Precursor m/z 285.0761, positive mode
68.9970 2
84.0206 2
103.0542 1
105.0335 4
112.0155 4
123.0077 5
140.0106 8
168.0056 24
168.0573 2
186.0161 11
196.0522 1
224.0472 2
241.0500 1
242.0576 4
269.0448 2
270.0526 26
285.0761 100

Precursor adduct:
[M+H]+
Elemental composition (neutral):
C16H12O5
Which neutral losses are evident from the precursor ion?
CH3 (a methyl radical) to 270.0526
Compute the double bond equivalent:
11
Report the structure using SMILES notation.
COc1cc2oc(-c3ccccc3)cc(=O)c2c(O)c1O
Can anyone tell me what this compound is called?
Negletein
Found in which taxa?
Desmos cochinchinensis, Desmos dumosus, Desmos chinensis
Instrument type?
Orbitrap ID-X
Which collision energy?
stepped or merged NCE 20/45/60
